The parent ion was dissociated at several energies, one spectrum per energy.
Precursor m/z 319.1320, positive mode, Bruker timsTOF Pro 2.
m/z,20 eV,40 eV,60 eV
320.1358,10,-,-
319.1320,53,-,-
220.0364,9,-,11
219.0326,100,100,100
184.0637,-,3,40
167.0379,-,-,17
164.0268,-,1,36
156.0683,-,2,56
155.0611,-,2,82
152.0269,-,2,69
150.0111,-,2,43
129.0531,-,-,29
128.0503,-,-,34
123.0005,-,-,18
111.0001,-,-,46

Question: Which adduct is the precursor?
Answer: [M+H]+
Question: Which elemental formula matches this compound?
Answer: C16H19ClN4O
Question: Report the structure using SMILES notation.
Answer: Cc1c(C(=O)N(C)C2CCNC2)cnn1-c1ccccc1Cl
Question: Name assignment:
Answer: 1-(2-chlorophenyl)-N,5-dimethyl-N-(pyrrolidin-3-yl)-1H-pyrazole-4-carboxamide
